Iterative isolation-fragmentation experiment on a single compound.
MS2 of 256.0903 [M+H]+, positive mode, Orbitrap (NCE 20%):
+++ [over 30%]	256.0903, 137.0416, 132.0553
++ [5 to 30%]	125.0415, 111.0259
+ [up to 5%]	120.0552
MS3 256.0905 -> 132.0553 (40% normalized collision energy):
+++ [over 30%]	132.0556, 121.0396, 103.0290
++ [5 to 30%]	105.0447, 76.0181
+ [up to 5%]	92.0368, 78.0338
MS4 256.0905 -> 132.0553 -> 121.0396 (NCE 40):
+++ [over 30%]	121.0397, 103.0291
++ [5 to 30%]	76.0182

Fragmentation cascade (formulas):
C14H14N3S+ -(C7H8S)-> C7H6N3+
Q: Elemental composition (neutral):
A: C14H13N3S
Q: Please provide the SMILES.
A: c12sccc1C(C)N(c1ccc(C#N)cn1)CC2
